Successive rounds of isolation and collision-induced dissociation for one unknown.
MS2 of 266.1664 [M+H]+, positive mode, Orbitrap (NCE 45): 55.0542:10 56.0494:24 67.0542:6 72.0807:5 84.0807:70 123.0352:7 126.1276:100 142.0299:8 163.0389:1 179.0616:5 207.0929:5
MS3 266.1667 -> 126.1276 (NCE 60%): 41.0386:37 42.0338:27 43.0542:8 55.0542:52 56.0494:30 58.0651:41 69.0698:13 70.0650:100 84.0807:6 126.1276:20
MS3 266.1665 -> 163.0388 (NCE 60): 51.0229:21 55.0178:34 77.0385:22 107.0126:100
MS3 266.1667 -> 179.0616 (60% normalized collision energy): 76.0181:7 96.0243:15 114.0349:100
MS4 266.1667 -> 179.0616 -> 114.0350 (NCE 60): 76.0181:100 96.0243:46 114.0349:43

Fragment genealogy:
C14H21FN3O+ -(C6H5FN2O)-> C8H16N+
C14H21FN3O+ -(C5H13N)-> C9H8FN2O+
FORMULA: C14H20FN3O
SMILES: CC(C)N1CCC(NC(=O)c2ccc(F)cn2)CC1
